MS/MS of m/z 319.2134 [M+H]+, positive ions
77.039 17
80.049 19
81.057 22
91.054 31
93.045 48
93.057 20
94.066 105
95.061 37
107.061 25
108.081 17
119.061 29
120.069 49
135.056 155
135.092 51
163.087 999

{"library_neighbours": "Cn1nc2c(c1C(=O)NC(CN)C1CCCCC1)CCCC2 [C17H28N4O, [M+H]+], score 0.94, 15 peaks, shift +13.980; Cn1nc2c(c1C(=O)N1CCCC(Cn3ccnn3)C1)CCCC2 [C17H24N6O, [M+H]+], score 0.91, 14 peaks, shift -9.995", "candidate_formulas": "C17H26N4O2 (+1.7 ppm), C14H27FN4O3 (-1.9 ppm), C16H30O6 (+5.9 ppm); 13 CHNOPSFCl formulas within 10 ppm", "formula": "C17H26N4O2", "fragments": "163.087 C9H11N2O+; 135.092 C8H11N2+; 135.056 C7H7N2O+; 120.069 C7H8N2+; 93.045 C5H5N2+", "smiles": "N1(C(=O)c2c3c(nn2C)CCCC3)CCCCCNC(=O)CC1", "instrument": "Bruker timsTOF Pro 2", "collision_energy": "60 eV", "ccs": "175.1"}
